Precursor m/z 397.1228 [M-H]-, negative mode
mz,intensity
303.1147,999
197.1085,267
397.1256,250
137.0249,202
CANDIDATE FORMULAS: C21H22N2O4S (+0.1 ppm), C13H26N4O6S2 (+1.8 ppm), C22H23FN2S2 (+3.5 ppm), C12H23ClN6O7 (-4.0 ppm); 87 CHNOPSFCl formulas within 5 ppm
FORMULA: C21H22N2O4S
FRAGMENTS: 197.1085 C13H13N2-
SMILES: c1cc(OC)c(S(=O)(=O)Nc2cccc(CCc3ccccn3)c2)cc1OC
INSTRUMENT: Orbitrap ID-X
COLLISION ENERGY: NCE 45
